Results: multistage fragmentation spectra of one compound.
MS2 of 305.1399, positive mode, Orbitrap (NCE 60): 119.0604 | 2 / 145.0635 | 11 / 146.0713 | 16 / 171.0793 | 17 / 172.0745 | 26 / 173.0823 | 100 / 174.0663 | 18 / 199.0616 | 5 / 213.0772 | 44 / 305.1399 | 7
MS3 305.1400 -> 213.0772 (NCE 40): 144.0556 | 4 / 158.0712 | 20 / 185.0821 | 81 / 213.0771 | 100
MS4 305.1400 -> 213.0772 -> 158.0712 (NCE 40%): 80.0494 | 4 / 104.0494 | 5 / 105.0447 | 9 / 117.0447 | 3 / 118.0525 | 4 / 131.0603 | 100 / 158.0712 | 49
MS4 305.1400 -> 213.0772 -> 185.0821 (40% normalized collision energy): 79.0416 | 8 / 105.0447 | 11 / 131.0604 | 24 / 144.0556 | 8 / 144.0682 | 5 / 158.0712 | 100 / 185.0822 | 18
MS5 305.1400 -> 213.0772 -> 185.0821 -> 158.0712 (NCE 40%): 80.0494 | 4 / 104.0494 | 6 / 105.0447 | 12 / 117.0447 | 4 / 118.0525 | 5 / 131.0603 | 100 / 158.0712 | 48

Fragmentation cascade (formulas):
C18H17N4O+ -(C7H8)-> C11H9N4O+ -(C2HNO)-> C9H8N3+
C18H17N4O+ -(C7H8)-> C11H9N4O+ -(CO)-> C10H9N4+ -(CHN)-> C9H8N3+
adduct	[M+H]+
formula	C18H16N4O
name	3-PHENYL-N-[2-(PYRIDIN-3-YL)PYRIMIDIN-5-YL]PROPANAMIDE
smiles	n1cccc(-c2ncc(NC(=O)CCc3ccccc3)cn2)c1
